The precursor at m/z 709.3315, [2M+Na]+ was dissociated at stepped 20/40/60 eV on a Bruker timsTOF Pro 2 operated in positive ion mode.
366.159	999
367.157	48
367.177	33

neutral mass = 343.1696
formula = C19H22FN3O2
fragments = 366.159 C19H22FN3NaO2+
